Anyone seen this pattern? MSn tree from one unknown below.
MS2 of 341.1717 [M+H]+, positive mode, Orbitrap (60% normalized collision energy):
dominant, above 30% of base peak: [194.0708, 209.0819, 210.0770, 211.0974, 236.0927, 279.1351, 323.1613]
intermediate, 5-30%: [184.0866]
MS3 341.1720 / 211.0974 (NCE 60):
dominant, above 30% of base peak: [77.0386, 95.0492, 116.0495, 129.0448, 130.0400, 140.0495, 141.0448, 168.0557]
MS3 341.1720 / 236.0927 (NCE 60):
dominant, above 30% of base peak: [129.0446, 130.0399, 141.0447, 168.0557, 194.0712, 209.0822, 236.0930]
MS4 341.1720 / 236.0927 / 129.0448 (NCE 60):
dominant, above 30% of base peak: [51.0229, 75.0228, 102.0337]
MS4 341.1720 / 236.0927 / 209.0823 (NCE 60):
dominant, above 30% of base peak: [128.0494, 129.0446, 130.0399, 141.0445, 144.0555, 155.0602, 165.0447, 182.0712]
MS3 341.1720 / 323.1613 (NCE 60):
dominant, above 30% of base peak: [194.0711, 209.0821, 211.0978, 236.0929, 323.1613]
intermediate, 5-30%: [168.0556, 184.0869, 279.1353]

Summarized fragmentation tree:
C17H21N6O2+, minus C4H11NO2 gives C13H10N5+, minus CHN gives C12H9N4+
C17H21N6O2+, minus H2O gives C17H19N6O+
1. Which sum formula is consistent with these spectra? C17H20N6O2
2. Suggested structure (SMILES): OCCNc1nc(N2CCOCC2)c2cnn(-c3ccccc3)c2n1
